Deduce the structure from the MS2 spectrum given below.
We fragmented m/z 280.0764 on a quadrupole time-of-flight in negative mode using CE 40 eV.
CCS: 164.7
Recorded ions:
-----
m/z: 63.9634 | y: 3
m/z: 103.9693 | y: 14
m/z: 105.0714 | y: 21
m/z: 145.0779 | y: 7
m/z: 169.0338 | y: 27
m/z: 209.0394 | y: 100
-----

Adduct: [M-H]-
Neutral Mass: 281.0834
Precursor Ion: C12H14N3O3S-
Formula: C12H15N3O3S
Rdbe: 7
Smiles: CCc1nnc(NS(=O)(=O)c2ccc(C)cc2C)o1
